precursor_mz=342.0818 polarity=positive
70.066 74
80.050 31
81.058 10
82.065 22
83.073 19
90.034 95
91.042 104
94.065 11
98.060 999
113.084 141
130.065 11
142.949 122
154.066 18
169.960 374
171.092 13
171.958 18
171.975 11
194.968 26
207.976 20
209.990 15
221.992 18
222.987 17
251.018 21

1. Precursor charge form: [M+H]+
2. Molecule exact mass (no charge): 341.0739
3. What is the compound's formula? C14H20BrN3O2
4. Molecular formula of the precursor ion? C14H21BrN3O2+
5. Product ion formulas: 169.960 C6H5BrN+, 113.084 C6H11NO+, 98.060 C5H8NO+, 91.042 C6H5N+, 90.034 C6H4N+, 80.050 C5H6N+, 70.066 C4H8N+
6. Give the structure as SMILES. c1cc(Br)cnc1CN1CCCC1(COC)C(=O)NC
7. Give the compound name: 1-[(5-bromopyridin-2-yl)methyl]-2-(methoxymethyl)-N-methylpyrrolidine-2-carboxamide
8. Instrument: Bruker timsTOF Pro 2
9. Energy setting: 60 eV
10. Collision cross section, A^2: 169.9
